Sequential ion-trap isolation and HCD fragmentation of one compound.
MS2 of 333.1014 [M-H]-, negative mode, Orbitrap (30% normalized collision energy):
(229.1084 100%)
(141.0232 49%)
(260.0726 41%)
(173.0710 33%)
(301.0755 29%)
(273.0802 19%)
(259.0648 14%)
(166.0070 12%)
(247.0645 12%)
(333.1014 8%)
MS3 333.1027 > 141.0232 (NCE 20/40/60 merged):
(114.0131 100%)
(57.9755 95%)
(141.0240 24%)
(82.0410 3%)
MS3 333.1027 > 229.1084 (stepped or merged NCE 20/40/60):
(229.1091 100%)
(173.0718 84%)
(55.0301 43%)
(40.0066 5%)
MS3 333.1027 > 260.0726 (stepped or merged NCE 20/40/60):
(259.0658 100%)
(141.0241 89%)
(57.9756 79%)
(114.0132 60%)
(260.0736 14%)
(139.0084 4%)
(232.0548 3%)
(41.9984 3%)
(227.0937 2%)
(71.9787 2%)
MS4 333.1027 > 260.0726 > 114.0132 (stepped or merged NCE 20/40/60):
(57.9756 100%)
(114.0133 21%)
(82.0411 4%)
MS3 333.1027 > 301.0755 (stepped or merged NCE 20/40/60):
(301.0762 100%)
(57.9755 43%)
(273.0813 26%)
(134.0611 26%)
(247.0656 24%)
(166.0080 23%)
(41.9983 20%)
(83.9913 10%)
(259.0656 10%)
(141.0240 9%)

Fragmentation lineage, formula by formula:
C15H17N4O3S- -(C11H12O3)-> C4H5N4S-
C15H17N4O3S- -(C3H4O2S)-> C12H13N4O-
C15H17N4O3S- -(C3H5O2)-> C12H12N4OS- -(C9H8NO)-> C3H4N3S-
C15H17N4O3S- -(CH4O)-> C14H13N4O2S-
What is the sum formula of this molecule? C15H18N4O3S
Can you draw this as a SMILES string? O=C(NCc1nnc(SCC(=O)OC)n1C)c1cccc(C)c1
